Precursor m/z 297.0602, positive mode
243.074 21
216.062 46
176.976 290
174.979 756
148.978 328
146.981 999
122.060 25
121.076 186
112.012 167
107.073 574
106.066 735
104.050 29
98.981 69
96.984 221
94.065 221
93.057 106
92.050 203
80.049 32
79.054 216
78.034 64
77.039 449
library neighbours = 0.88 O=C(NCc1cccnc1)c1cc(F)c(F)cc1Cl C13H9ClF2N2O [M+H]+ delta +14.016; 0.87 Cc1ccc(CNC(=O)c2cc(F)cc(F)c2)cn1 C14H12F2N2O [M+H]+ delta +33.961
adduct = [M+H]+
candidate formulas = C14H11ClF2N2O (+0.4 ppm), C8H17N4O2PS2 (-0.4 ppm), C9H8N6O6 (+8.1 ppm); 59 CHNOPSFCl formulas within 10 ppm
formula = C14H11ClF2N2O
smiles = Cc1ccc(CNC(=O)c2cc(F)c(F)cc2Cl)cn1
instrument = Bruker timsTOF Pro 2
collision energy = 60 eV
ccs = 166.6
